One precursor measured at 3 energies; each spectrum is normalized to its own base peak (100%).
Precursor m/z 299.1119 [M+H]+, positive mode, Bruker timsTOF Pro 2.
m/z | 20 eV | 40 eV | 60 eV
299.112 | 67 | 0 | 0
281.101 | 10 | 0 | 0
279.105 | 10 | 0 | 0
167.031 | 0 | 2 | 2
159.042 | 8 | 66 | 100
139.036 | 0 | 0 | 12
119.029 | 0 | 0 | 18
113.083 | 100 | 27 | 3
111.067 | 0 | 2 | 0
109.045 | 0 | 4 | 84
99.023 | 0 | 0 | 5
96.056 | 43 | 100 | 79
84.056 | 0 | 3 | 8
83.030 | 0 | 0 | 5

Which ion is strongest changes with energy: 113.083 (C4H9N4+) at the low end, 159.042 (C8H6F3+) at the high end.
- Assign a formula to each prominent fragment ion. 159.042 C8H6F3+, 139.036 C8H5F2+, 119.029 C8H4F+, 113.083 C4H9N4+, 109.045 C7H6F+, 96.056 C4H6N3+
- Identify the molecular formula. C13H13F3N4O
- Which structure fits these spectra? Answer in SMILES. Cc1nc(CNC(=O)Cc2cccc(C(F)(F)F)c2)n[nH]1
